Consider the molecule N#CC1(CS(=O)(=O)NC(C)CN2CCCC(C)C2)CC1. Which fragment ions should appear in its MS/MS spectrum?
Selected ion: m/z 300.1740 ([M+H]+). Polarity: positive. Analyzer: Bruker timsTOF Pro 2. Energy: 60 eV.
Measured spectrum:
strong (>30%): 112.112
medium (5-30%): 140.144 69.070 98.097 110.096 84.081 83.086
weak (<5%): 70.065
CCS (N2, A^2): 166.4
